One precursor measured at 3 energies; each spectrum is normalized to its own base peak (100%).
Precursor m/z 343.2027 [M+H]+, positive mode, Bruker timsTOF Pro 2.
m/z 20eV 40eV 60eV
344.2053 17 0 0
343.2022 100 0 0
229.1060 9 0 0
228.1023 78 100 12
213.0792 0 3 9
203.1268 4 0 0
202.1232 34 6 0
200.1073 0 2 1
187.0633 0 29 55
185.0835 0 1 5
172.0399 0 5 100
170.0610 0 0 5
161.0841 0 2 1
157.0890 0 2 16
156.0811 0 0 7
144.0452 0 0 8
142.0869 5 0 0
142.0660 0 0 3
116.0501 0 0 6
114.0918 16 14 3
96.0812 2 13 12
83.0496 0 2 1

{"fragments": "228.1023 C14H14NO2+, 202.1232 C13H16NO+, 187.0633 C11H9NO2+, 157.0890 C11H11N+, 114.0918 C6H12NO+, 96.0812 C6H10N+", "formula": "C20H26N2O3", "smiles": "C1CC1n1c(C)c(C(=O)N(C)C2CCCC2O)c2cc(OC)ccc21"}
